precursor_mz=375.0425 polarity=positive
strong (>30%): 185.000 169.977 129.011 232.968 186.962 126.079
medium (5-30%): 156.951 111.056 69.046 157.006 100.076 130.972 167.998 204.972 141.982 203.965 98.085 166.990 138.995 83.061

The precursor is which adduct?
[M+H]+
Possible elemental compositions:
C14H15ClN2O6S (+3.4 ppm), C20H8ClFN4O (-4.9 ppm), C15H8ClFN6O3 (+5.8 ppm), C15H5F3N6O3 (-6.1 ppm), C21H8F2N2OS (+7.2 ppm); 201 CHNOPSFCl formulas within 10 ppm
Chemical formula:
C14H15ClN2O6S
Precursor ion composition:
C14H16ClN2O6S+
What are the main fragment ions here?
232.968 C8H6ClO4S+; 186.962 C7H4ClO2S+; 185.000 C8H6ClO3+; 129.011 C6H6ClO+; 126.079 C6H10N2O+
Groups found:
carboxylic acid; methoxy; sulfonamide; benzene ring; aryl chloride
Structure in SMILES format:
CCc1onc(C)c1NS(=O)(=O)c1cc(OC)c(C(=O)O)cc1Cl
Instrument:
Bruker timsTOF Pro 2
Energy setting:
40 eV
Collision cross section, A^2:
183.7
